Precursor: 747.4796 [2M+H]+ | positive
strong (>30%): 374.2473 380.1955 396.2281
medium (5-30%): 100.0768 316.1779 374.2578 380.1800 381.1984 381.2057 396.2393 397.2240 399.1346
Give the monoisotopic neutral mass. 373.2365. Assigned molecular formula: C21H31N3O3. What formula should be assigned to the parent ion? C42H63N6O6+. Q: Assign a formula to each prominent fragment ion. 100.0768 C5H10NO+. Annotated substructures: amide; tertiary amine; benzene ring; piperidine; morpholine. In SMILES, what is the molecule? CCCN(C(=O)C1COCCN1C)C1CCN(C(=O)c2ccccc2)CC1. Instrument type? Bruker timsTOF Pro 2. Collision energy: 20/40/60 eV combined. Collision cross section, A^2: 263.9.
